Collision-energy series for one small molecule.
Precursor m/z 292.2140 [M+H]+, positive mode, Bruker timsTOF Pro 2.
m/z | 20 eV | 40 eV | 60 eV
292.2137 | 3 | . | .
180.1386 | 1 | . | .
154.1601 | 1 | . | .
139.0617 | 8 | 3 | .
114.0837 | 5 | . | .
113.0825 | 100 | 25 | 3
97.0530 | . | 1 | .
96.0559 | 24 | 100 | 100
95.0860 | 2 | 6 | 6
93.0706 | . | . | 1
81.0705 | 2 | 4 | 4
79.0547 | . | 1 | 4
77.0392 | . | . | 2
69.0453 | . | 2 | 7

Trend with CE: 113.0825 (C4H9N4+) dominant early, 96.0559 (C4H6N3+) dominant late.
1. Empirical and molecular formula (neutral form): C15H25N5O
2. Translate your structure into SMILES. Cn1cnc(CNC(=O)NCC2CC2C2CCCCC2)n1
